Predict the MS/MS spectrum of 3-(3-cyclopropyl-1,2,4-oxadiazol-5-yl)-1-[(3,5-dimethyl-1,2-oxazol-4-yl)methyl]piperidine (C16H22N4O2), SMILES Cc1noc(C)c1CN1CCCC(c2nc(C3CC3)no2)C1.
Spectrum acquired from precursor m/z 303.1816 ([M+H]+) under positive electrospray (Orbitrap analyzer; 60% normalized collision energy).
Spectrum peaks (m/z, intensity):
68.0492 (100, C4H6N+), 110.0597 (21, C6H8NO+), 43.0177 (8), 84.0804 (8, C5H10N+), 106.0648 (5)
